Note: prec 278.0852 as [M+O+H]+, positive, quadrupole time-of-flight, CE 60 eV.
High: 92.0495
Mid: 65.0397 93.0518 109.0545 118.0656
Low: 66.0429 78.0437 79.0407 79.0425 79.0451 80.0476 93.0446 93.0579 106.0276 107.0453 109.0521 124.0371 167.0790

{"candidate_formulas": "C11H16FNO3S (-1.9 ppm), C14H15NO2S (+2.5 ppm), C8H15ClF3N3O (-9.8 ppm); 21 CHNOPSFCl formulas within 10 ppm", "formula": "C14H15NO2S", "precursor_ion": "C14H16NO3S+", "groups": "sulfone, benzene ring, pyridine", "smiles": "Cc1ccc(S(=O)(=O)Cc2ccncc2)cc1C"}
